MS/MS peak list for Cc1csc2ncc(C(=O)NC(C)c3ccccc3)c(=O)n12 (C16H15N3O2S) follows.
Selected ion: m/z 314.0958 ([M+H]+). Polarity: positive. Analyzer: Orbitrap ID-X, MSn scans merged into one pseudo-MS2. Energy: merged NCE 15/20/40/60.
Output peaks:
Dominant [> 30 %] at m/z 105.0697, 125.0167, 143.0273, 193.0066, 210.0332, 211.0172.
Intermediate [5–30 %] at m/z 44.9793, 51.0229, 70.9949, 77.0385, 98.0058.
Minor [≤ 5 %] at m/z 95.0490.
